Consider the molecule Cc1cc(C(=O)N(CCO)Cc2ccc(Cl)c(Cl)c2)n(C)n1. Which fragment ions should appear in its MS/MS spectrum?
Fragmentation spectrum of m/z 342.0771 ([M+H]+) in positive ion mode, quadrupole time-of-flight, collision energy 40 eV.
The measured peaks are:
m/z 97.0765, Int. 6 (C5H9N2+)
m/z 123.0000, Int. 3 (C7H4Cl+)
m/z 123.0557, Int. 14 (C6H7N2O+)
m/z 152.0818, Int. 6 (C7H10N3O+)
m/z 158.9765, Int. 100 (C7H5Cl2+)
Ion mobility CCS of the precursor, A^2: 179.5
